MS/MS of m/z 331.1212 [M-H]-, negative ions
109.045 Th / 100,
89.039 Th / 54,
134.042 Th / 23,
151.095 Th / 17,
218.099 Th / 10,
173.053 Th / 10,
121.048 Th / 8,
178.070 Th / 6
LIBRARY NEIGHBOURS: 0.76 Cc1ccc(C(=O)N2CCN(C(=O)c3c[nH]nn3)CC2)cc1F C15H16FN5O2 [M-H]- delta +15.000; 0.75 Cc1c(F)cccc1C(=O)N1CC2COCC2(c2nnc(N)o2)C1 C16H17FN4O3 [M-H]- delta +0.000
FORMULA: C16H17FN4O3
FRAGMENTS: 134.042 C8H5FN-, 109.045 C7H6F-, 89.039 C7H5-
SMILES: Cc1cc(F)ccc1C(=O)N1CC2COCC2(c2nnc(N)o2)C1
INSTRUMENT: Bruker timsTOF Pro 2
COLLISION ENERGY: 60 eV
CCS: 175.8
